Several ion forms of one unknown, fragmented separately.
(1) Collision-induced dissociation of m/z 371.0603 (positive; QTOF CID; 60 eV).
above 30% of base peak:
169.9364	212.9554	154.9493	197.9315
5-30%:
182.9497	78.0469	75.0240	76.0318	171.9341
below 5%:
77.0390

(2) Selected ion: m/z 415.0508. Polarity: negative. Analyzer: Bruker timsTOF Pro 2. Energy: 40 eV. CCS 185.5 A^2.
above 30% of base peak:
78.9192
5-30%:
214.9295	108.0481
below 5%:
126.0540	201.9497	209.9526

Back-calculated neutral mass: 370.0530 from 371.0603 as [M+H]+; 370.0526 from 415.0508 as [M+HCOO]-.
1. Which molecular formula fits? C15H19BrN2O4
2. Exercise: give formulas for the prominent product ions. from the [M+HCOO]- precursor, 126.0540 C6H8NO2-; 78.9192 Br-
3. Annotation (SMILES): CNC(=O)CC1CN(C(=O)c2c(Br)cccc2OC)CC1O
